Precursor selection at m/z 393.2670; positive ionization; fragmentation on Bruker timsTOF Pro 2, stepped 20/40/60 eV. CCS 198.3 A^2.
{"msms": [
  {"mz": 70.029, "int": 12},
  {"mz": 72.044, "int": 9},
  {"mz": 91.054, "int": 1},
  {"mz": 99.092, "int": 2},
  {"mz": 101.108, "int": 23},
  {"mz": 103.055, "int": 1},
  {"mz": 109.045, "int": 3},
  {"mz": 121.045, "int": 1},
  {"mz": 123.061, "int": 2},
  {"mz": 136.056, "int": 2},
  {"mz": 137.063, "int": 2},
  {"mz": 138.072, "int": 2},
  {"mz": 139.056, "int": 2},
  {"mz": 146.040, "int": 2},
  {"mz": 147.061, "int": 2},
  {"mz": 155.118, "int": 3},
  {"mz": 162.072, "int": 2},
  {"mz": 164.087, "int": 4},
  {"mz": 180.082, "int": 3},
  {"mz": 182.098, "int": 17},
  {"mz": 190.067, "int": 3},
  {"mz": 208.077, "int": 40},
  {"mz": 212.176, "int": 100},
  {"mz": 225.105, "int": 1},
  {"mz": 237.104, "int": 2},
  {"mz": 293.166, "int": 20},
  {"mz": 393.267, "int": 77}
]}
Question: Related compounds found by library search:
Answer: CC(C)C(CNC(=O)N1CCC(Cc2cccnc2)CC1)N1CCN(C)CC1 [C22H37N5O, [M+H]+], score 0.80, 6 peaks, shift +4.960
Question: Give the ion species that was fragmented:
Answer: [M+H]+
Question: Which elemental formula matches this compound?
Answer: C21H33FN4O2
Question: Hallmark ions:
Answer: 109.045 = fluorobenzyl
Question: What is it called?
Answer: 2-(3-fluorophenyl)-N-[3-methyl-2-(4-methylpiperazin-1-yl)butyl]morpholine-4-carboxamide
Question: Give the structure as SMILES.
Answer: CC(C)C(CNC(=O)N1CCOC(c2cccc(F)c2)C1)N1CCN(C)CC1
